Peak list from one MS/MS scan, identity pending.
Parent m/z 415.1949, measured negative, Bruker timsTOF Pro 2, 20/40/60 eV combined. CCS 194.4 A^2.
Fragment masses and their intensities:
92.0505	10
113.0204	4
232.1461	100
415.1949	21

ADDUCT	[M-H]-
FORMULA	C22H26F2N4O2
SMILES	CC(NC(=O)NC1CCN(CC(=O)Nc2ccccc2)CC1)c1ccc(F)c(F)c1
